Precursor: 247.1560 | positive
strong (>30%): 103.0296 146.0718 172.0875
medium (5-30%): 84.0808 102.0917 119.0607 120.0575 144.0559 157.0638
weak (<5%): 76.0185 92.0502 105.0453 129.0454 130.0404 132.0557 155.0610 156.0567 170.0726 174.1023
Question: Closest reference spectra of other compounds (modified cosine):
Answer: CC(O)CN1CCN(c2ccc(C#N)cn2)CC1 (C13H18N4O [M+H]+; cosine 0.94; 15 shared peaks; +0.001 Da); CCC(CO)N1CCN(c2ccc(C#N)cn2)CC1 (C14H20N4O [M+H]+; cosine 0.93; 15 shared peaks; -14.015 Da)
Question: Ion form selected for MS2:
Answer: [M+H]+
Question: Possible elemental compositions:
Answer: C13H18N4O (+2.7 ppm), C12H23ClN2O (-4.7 ppm), C12H22O5 (+8.1 ppm); 7 CHNOPSFCl formulas within 10 ppm
Question: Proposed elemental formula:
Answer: C13H18N4O
Question: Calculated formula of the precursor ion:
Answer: C13H19N4O+
Question: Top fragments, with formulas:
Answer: 172.0875 C10H10N3+, 146.0718 C8H8N3+, 144.0559 C8H6N3+, 120.0575 C6H6N3+, 119.0607 C7H7N2+, 103.0296 C6H3N2+, 102.0917 C5H12NO+, 84.0808 C5H10N+
Question: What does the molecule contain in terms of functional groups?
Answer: alcohol; tertiary amine; nitrile; pyridine; piperazine
Question: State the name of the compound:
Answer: 2-[4-(3-hydroxypropyl)piperazin-1-yl]pyridine-4-carbonitrile
Question: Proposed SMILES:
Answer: N#Cc1ccnc(N2CCN(CCCO)CC2)c1
Question: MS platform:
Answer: Bruker timsTOF Pro 2
Question: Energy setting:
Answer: 40 eV
Question: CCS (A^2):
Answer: 162.4
